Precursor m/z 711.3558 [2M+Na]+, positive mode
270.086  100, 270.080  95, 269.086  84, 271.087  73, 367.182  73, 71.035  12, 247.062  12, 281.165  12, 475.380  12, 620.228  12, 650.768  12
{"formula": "C18H24N4O3", "precursor_ion": "C36H48N8NaO6+", "smiles": "Cn1nc(C(=O)NC2CC=CCC2)c(O)c1C(=O)NC1CC=CCC1", "instrument": "Bruker timsTOF Pro 2", "collision_energy": "60 eV", "ccs": "278.2"}
